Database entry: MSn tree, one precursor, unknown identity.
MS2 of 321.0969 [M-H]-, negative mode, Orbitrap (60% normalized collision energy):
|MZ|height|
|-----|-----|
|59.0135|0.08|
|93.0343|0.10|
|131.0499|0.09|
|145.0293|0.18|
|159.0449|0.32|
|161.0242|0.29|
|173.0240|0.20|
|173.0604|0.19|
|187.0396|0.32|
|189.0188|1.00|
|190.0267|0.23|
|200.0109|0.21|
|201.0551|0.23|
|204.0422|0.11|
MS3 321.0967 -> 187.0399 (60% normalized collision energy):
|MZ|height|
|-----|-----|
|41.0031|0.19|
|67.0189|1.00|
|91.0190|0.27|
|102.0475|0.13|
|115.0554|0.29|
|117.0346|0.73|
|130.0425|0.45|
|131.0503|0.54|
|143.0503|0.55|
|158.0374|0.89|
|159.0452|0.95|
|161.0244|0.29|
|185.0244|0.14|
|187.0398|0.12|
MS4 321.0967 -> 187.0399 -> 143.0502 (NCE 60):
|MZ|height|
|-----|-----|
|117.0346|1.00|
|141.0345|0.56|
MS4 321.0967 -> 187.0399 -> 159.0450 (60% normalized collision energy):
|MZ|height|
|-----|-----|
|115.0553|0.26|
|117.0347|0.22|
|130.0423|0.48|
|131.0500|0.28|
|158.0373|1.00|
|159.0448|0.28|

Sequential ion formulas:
C16H17O7- -(C5H10O4)-> C11H7O3- -(CO2)-> C10H7O-
C16H17O7- -(C5H10O4)-> C11H7O3- -(CO)-> C10H7O2-
Q: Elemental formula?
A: C16H18O7
Q: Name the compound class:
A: Naphthopyrans / Naphthopyranones
Q: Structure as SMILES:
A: C12(O)C(=O)c3c(O)cccc3C(=O)C1(O)CC(CCO)OC2C
Q: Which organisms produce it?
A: Streptomyces hebeiensis
